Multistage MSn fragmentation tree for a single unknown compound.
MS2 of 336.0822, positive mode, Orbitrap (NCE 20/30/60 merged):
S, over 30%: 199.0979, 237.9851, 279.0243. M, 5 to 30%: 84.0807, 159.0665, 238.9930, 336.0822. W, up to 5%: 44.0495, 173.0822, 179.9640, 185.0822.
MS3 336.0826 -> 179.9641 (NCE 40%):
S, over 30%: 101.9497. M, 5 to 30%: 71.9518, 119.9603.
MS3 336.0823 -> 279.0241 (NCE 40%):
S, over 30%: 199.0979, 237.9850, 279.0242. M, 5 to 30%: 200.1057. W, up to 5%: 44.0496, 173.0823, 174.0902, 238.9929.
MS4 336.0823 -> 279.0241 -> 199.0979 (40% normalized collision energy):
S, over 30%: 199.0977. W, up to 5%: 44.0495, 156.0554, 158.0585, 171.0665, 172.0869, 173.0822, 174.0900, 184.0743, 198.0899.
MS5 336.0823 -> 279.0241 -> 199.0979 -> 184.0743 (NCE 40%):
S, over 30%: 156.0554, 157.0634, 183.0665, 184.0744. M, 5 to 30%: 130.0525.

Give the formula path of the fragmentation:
C14H19BrN5+ -(C3H7N)-> C11H12BrN4+ -(BrH)-> C11H11N4+ -(CH3)-> C10H8N4+
{"adduct": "[M+H]+", "formula": "C14H18BrN5", "smiles": "CN1CCN(c2ncnc3c2c(Br)cn3C2CC2)CC1"}
